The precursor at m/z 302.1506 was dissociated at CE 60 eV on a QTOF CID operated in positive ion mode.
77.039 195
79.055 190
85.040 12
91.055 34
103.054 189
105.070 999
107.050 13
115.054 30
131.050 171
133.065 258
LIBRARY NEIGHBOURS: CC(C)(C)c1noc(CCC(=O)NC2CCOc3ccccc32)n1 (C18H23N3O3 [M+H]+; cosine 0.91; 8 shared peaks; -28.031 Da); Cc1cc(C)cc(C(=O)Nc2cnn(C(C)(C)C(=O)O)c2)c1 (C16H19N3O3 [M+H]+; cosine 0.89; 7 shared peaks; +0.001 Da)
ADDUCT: [M+H]+
FORMULA: C16H19N3O3
FRAGMENTS: 133.065 C9H9O+, 105.070 C8H9+, 77.039 C6H5+
SMILES: Cc1noc(C(C)NC(=O)CC2CCOc3ccccc32)n1
